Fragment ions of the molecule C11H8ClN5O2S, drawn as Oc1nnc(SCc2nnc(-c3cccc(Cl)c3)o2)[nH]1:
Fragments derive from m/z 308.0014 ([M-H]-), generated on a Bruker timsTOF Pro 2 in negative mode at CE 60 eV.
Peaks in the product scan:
#peak_mz,Int.,assignment
65.0133,8.7,C3HN2-
81.9759,25.6,
93.0084,2.3,
109.9822,58.0,C3N3S-
114.9852,100.0,
115.9927,30.0,C2H2N3OS-
126.9851,65.5,
Ion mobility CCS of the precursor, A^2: 166.2
